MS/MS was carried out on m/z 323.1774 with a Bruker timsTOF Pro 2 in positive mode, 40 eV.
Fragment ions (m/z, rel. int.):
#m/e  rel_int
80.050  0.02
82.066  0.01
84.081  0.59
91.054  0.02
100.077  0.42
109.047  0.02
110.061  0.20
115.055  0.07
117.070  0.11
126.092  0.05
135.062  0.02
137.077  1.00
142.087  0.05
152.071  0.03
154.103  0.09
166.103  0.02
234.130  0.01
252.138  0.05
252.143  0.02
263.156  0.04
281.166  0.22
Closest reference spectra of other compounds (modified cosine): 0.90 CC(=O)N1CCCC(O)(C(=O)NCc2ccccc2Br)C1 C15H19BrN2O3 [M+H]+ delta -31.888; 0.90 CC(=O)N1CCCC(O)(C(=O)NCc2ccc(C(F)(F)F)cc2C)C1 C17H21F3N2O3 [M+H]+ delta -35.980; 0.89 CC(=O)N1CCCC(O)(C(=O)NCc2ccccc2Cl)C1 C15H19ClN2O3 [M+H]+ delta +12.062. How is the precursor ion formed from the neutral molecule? [M+H]+. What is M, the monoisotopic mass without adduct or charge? 322.1693. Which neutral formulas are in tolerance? C12H27ClN6S (-1.6 ppm), C17H23FN2O3 (+2.6 ppm), C17H26N2O2S (-4.3 ppm), C17H26ClF3 (+8.1 ppm); 30 CHNOPSFCl formulas within 10 ppm. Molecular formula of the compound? C17H23FN2O3. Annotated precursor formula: C17H24FN2O3+. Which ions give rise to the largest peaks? 281.166 C15H22FN2O2+, 154.103 C9H13FN+, 142.087 C7H12NO2+, 137.077 C9H10F+, 126.092 C7H12NO+, 115.055 C9H7+, 100.077 C5H10NO+, 84.081 C5H10N+. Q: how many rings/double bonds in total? 7. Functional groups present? amide, alcohol, benzene ring, piperidine, aryl fluoride. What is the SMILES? C1(O)(C(=O)NCCc2ccc(F)cc2C)CCCN(C(C)=O)C1.
